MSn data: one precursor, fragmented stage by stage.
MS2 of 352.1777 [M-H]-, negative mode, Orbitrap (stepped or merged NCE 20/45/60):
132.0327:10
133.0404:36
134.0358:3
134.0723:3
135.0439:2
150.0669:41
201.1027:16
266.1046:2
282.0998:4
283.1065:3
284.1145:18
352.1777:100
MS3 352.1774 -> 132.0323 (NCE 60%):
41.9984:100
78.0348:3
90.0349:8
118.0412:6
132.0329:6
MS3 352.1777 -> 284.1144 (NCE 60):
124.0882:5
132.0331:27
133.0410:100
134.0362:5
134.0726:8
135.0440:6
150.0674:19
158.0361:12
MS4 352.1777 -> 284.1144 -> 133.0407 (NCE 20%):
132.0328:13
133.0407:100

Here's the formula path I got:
C19H22N5O2- -(C5H8)-> C14H14N5O2- -(C7H9N3O)-> C7H5N2O-
- Formula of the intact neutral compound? C19H23N5O2
- Which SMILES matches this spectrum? c12ccc(C(=O)Nc3cc(C(C)C)[nH]n3)cc1[nH]c(=O)n2C1CCCC1
